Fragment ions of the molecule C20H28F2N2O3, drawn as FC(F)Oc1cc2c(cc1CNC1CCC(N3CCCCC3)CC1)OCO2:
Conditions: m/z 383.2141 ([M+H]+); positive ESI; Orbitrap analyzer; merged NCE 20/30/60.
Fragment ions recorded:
95.0491 3
97.0448 6
135.0441 4
151.0390 43
153.0346 27
166.1590 3
181.1699 3
201.0358 100
298.1250 15
383.2136 18
